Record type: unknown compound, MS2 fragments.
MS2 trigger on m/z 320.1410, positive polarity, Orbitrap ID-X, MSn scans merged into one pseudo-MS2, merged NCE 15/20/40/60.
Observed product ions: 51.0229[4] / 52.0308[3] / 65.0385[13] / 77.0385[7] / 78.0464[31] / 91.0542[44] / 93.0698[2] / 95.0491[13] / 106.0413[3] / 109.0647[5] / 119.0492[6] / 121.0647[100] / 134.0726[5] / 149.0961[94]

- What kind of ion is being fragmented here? [M+H]+
- Can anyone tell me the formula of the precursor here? C18H23ClNO2+
- formula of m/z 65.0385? C5H5+
- Which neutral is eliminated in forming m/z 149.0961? C8H10ClNO
- Best-fit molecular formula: C18H22ClNO2
- Deduced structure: CCC(NCC(O)c1ccc(Cl)cc1)c1ccc(OC)cc1
